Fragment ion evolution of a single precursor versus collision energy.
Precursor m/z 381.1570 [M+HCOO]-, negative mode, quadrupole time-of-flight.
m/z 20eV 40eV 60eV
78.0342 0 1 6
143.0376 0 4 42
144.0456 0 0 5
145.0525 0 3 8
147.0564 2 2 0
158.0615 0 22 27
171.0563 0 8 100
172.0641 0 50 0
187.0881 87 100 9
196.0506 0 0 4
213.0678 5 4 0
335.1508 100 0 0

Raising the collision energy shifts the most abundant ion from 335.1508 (C19H19N4O2-) to 171.0563 (C10H7N2O-).
Molecular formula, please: C19H20N4O2
Please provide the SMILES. COc1cc(CNC(=O)NC(C)c2ccncc2)c2ccccc2n1
